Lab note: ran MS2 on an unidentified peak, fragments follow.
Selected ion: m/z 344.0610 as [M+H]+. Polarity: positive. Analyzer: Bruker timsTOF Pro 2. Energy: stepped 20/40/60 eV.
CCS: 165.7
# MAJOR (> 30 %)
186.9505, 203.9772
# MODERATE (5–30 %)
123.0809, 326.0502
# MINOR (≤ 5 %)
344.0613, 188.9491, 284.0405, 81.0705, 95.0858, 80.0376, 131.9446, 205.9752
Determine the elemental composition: C13H18BrN3O3
Proposed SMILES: Cn1cc(Br)c(C(=O)NC2(CC(=O)O)CCCCC2)n1
